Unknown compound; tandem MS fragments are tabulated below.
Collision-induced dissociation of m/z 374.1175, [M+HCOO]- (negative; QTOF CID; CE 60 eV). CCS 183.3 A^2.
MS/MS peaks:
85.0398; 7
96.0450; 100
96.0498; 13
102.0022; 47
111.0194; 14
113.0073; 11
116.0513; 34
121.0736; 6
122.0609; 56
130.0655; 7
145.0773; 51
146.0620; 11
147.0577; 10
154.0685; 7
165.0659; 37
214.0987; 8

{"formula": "C17H19N3O2S", "smiles": "CC12CCC(=O)N1C(C(=O)NCc1cc3ccccc3[nH]1)CS2"}
